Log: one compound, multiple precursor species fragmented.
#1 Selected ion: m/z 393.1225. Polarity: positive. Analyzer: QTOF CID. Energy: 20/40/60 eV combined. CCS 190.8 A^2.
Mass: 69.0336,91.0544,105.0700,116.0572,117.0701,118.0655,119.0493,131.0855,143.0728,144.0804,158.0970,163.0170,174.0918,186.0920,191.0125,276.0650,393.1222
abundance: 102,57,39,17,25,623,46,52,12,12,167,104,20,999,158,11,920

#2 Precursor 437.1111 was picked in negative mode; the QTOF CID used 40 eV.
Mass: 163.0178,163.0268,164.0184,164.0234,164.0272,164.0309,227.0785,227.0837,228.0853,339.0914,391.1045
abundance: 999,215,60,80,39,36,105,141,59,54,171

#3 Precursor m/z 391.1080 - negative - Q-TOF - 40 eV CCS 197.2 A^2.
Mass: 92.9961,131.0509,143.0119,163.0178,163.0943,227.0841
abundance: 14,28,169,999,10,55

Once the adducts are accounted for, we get 392.1152 from 393.1225 as [M+H]+, 392.1129 from 437.1111 as [M+HCOO]-, 392.1153 from 391.1080 as [M-H]-.
FORMULA	C20H16F4N2O2
FRAGMENTS	from the [M-H]- precursor, 227.0841 C13H11N2O2-; 163.0178 C7H3F4-; 143.0119 C7H2F3-
SMILES	Cc1ccc(-c2nc(CCNC(=O)c3ccc(C(F)(F)F)c(F)c3)co2)cc1
